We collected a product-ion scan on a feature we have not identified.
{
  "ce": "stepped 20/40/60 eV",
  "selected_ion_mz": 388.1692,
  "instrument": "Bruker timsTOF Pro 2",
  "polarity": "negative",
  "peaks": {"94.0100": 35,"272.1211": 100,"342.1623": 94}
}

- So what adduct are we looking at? [M+HCOO]-
- What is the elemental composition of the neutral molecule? C16H23F2N3O3
- Propose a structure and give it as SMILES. O=C(N1CCC(c2ccnn2CCO)CC1)C(F)(F)C1(O)CCC1
